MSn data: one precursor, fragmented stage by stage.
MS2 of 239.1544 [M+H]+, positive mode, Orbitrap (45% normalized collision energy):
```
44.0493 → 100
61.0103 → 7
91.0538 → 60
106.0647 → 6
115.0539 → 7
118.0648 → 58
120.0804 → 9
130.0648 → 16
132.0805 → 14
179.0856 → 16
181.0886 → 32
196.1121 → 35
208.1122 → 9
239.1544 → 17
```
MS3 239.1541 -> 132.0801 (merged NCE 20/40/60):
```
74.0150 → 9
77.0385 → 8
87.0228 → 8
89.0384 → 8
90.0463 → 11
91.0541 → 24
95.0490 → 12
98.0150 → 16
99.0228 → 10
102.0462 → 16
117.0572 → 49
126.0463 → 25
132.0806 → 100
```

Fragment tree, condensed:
C16H19N2+ -(C7H9N)-> C9H10N+
Formula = C16H18N2
Smiles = CN1Cc2c(N)cccc2C(c2ccccc2)C1
Name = Nomifensine
